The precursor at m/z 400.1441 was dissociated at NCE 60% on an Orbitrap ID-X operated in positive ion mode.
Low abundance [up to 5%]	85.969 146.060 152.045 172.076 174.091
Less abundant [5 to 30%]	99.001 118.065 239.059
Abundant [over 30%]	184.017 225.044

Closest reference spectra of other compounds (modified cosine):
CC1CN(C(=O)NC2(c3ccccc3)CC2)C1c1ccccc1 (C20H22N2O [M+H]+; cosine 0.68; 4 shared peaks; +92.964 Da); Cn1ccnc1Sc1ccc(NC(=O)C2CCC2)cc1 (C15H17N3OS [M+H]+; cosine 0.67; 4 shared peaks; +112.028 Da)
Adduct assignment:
[M+H]+
Possible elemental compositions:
C17H15F2N9O (+0.2 ppm), C14H24F2N3O6P (-0.6 ppm), C19H21N5O3S (+0.8 ppm); 66 CHNOPSFCl formulas within 5 ppm
Q: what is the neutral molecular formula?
C19H21N5O3S
Write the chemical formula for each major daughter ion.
239.059 C9H11N4O2S+; 225.044 C8H9N4O2S+; 118.065 C8H8N+
Interpret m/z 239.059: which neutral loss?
C10H11NO
Putative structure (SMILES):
Cn1c(=O)c2nc(SCC(=O)N3CCCc4ccccc43)n(C)c2n(C)c1=O
